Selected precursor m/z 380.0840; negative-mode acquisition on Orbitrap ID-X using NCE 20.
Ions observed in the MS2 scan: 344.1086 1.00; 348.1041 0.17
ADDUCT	[M+Cl]-
CANDIDATE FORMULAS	C17H19N3O3S (-0.3 ppm), C17H16F5NO (-1.8 ppm), C13H23F3NO2PS (+2.0 ppm), C11H20N7O2PS (+2.7 ppm); 35 CHNOPSFCl formulas within 5 ppm
FORMULA	C17H19N3O3S
PRECURSOR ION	C17H19ClN3O3S-
SMILES	Cc1ccc(S(=O)(=O)NCCn2cc(-c3ccco3)cn2)cc1C
